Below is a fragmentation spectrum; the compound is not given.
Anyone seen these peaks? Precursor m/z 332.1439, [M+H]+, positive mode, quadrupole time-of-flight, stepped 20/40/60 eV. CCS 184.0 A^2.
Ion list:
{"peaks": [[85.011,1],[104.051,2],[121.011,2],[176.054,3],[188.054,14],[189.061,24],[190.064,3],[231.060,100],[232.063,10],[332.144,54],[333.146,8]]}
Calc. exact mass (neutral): 331.1354. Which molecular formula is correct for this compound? C17H21N3O2S. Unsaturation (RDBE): 9. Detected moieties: urea; benzene ring; morpholine; thiazole. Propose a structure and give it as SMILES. Cc1nc(-c2ccccc2)sc1CNC(=O)N1CCOC(C)C1.
